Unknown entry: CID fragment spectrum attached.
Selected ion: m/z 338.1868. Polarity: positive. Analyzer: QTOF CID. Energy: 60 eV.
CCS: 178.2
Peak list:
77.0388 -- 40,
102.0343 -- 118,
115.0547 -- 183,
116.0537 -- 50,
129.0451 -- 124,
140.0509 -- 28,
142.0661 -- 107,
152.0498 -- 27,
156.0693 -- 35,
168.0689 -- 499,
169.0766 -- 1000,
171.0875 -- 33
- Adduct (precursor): [M+H]+
- Exact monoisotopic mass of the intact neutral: 337.1790
- What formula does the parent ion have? C20H24N3O2+
- Assign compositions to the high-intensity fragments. 169.0766 C11H9N2+, 168.0689 C11H8N2+, 156.0693 C10H8N2+, 129.0451 C8H5N2+, 102.0343 C7H4N+, 77.0388 C6H5+
- Interpret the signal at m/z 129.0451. C8H5N2+
- m/z 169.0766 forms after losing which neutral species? C9H15NO2
- Any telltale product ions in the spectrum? 77.0388 = phenyl
- Formula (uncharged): C20H23N3O2
- Calc. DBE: 11
- What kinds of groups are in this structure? amide, benzene ring, pyrrolidine
- Putative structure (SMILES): O=C(c1nc2ccccc2nc1C1CC1)N1CCC(C2CCOC2)C1
- Compound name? 2-cyclopropyl-3-[3-(oxolan-3-yl)pyrrolidine-1-carbonyl]quinoxaline
